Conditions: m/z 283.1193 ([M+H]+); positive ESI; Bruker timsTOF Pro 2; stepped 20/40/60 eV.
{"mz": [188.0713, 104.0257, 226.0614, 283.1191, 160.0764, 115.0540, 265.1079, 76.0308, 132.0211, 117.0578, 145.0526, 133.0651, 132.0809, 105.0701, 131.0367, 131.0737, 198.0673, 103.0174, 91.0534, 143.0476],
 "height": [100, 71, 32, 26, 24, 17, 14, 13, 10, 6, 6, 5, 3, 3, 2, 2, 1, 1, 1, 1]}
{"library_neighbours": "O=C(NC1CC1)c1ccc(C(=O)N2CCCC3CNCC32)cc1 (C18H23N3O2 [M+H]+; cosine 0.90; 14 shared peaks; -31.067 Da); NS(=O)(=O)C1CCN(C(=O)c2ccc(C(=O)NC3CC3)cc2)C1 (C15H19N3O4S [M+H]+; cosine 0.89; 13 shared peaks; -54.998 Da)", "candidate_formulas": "C12H23FO2S2 (-1.2 ppm), C15H14N4O2 (+1.2 ppm), C9H16F2N4O4 (-6.9 ppm); 27 CHNOPSFCl formulas within 10 ppm", "formula": "C15H14N4O2", "fragments": "265.1079 C15H13N4O+; 226.0614 C12H8N3O2+; 188.0713 C11H10NO2+; 160.0764 C10H10NO+; 132.0809 C9H10N+; 117.0578 C8H7N+; 104.0257 C5H2N3+; 76.0308 C6H4+", "neutral_losses": "H2O (water) to 265.1079", "name": "N1-cyclopropyl-N4-(pyrazin-2-yl)benzene-1,4-dicarboxamide", "smiles": "O=C(Nc1cnccn1)c1ccc(C(=O)NC2CC2)cc1"}
